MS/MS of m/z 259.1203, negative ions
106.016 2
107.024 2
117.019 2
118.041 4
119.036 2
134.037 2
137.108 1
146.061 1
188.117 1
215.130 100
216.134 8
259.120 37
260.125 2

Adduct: [M-H]-
Candidate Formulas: C13H16N4O2 (+1.0 ppm), C13H24OS2 (+2.8 ppm), C10H20ClF3N2 (+3.3 ppm), C12H20O6 (+6.1 ppm); 11 CHNOPSFCl formulas within 10 ppm
Formula: C13H16N4O2
Fragments: 215.130 C12H15N4-; 118.041 C6H4N3-
Groups: amide; nitrile; pyrimidine
Smiles: N#Cc1cncn(CC(=O)N2CCCCCC2)c1=O
Instrument: Bruker timsTOF Pro 2
Collision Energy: 20 eV
Ccs: 162.2
